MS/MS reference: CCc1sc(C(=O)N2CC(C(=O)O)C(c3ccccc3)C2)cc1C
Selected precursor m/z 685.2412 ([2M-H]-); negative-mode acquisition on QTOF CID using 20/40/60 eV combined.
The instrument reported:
342.118,1.00 <C19H20NO3S->
117.072,0.26 <C9H9->
168.047,0.06 <C8H10NOS->
125.042,0.05 <C7H9S->
298.127,0.03 <C18H20NOS->
